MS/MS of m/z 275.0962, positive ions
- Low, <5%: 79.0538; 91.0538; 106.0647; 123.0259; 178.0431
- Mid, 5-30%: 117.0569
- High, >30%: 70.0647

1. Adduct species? [M+H]+
2. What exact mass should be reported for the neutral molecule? 274.0888
3. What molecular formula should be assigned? C13H14N4OS
4. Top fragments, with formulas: 70.0647 C4H8N+
5. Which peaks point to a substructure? 70.0647 = pyrrolinium (proline/pyrrolidine immonium)
6. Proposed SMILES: O=C(Nc1snnc1-c1ccccc1)C1CCCN1
7. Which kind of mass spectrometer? Orbitrap ID-X
8. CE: NCE 60
